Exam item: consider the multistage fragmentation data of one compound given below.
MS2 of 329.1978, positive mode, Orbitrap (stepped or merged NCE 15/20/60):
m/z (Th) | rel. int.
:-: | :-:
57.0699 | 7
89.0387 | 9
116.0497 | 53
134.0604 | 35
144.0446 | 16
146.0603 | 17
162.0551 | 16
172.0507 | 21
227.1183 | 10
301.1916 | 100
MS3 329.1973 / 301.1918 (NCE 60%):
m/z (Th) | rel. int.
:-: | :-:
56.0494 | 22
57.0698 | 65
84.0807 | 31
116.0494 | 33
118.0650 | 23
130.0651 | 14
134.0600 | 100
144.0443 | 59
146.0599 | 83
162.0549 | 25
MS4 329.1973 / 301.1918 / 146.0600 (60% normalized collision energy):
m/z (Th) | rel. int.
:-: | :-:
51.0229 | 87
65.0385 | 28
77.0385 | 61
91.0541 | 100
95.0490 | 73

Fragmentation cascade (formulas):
C18H25N4O2+, minus N2 gives C18H25N2O2+, minus C9H17NO gives C9H8NO+
Question: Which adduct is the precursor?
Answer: [M+H]+
Question: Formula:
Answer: C18H24N4O2
Question: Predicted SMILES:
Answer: CC(C)COC1CCN(C(=O)c2ccccc2-n2ccnn2)CC1
